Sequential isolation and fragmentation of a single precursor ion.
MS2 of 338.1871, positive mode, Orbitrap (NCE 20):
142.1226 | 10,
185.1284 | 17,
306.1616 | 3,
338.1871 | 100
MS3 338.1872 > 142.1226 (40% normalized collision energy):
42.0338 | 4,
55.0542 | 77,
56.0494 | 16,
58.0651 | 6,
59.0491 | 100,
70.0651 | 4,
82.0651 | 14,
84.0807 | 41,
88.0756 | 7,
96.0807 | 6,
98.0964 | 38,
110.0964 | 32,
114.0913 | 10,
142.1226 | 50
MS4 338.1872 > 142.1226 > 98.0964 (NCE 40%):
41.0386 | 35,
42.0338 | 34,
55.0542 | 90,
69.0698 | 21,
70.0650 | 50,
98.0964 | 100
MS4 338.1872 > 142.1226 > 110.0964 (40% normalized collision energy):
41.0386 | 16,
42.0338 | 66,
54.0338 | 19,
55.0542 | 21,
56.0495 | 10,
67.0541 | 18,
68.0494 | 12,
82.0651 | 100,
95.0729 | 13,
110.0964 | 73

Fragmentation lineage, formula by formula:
C17H25FN3O3+ -(C9H9FN2O2)-> C8H16NO+ -(C2H4O)-> C6H12N+
C17H25FN3O3+ -(C9H9FN2O2)-> C8H16NO+ -(CH4O)-> C7H12N+
adduct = [M+H]+
formula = C17H24FN3O3
smiles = COCCN1CCC(NC(=O)C(=O)Nc2ccc(C)cc2F)CC1
